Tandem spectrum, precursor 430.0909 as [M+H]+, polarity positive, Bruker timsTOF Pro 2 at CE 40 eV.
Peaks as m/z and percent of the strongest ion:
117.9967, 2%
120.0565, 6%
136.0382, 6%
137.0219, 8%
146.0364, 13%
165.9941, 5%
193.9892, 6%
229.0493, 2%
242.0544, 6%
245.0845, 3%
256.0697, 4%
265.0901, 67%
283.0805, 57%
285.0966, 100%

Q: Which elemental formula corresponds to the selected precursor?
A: C15H15F3N7O3S+
Q: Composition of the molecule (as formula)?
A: C15H14F3N7O3S
Q: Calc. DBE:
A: 11
Q: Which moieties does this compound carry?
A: sulfonamide; pyridine; pyrrolidine; trifluoromethyl
Q: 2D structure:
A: Cn1nncc1S(=O)(=O)N1CCC(c2nc(-c3cccnc3)no2)(C(F)(F)F)C1
